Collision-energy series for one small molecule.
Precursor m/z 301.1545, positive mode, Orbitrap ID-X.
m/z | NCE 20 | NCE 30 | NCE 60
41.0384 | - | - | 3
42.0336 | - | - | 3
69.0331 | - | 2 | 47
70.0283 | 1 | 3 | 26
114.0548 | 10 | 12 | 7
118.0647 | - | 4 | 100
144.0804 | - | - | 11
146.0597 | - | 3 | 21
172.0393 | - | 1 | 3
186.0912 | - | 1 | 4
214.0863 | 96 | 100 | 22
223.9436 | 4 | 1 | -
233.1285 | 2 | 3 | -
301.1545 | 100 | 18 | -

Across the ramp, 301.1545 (C17H21N2O3+) is the base peak at the low end and 118.0647 (C8H8N+) at the high end.
In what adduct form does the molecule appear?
[M+H]+
Annotate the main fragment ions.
214.0863 C13H12NO2+; 146.0597 C9H8NO+; 144.0804 C10H10N+; 118.0647 C8H8N+; 114.0548 C5H8NO2+; 70.0283 C3H4NO+; 69.0331 C4H5O+
What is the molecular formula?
C17H20N2O3
Putative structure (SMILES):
O=C(c1cccc2c1CCN2C(=O)C1CC1)N1CCOCC1
